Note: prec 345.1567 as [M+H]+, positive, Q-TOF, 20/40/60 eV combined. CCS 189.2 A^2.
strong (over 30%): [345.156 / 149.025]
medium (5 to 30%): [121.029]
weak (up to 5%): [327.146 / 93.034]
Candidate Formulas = C15H25N2O5P (-2.0 ppm), C17H20N4O4 (+2.8 ppm), C14H30ClO5P (-7.3 ppm), C8H19F3N10S (+7.9 ppm), C15H19F3N4O2 (+9.9 ppm); 62 CHNOPSFCl formulas within 10 ppm
Formula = C17H20N4O4
Smiles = CCn1c(C2CCN(C(=O)c3ccc(C(=O)O)cc3)CC2)n[nH]c1=O
Name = 4-[4-(4-ethyl-5-oxo-4,5-dihydro-1H-1,2,4-triazol-3-yl)piperidine-1-carbonyl]benzoic acid
